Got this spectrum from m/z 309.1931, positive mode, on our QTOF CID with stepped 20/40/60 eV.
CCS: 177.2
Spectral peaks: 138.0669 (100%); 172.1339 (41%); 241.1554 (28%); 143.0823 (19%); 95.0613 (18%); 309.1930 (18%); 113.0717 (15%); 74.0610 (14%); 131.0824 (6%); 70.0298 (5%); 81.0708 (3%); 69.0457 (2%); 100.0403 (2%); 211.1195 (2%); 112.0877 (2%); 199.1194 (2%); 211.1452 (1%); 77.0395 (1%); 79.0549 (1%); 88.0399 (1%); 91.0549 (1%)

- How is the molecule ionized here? [M+H]+
- What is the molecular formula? C15H24N4O3
- What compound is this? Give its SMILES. N1(C(=O)NCCn2cccn2)CCOC2(CCOCC2)CC1
